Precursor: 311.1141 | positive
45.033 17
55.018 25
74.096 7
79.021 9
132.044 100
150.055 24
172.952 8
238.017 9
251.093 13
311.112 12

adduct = [M+H]+
formula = C16H14N4O3
fragments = 251.093 C14H11N4O+; 150.055 C8H8NO2+; 132.044 C8H6NO+; 55.018 C3H3O+; 45.033 C2H5O+
smiles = O=C(COC)Nc1ccccc1-c1nc(-c2cccnc2)no1
instrument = Orbitrap ID-X
collision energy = NCE 30%
